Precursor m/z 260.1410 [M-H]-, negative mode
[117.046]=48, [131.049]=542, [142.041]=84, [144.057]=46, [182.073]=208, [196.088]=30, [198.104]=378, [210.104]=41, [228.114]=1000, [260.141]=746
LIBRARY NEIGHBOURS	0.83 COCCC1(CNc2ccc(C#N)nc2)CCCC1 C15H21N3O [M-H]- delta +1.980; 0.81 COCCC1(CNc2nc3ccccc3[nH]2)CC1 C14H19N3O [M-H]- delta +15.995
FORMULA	C14H19N3O2
FRAGMENTS	228.114 C13H14N3O-, 198.104 C12H12N3-, 182.073 C11H8N3-
NEUTRAL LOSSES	CH4O (methanol) to 228.114
SMILES	COC1(CNc2nc3ccccc3[nH]2)CCOCC1
NAME	N-[(4-methoxyoxan-4-yl)methyl]-1H-1,3-benzodiazol-2-amine
INSTRUMENT	Bruker timsTOF Pro 2
COLLISION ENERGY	stepped 20/40/60 eV
CCS	165.0
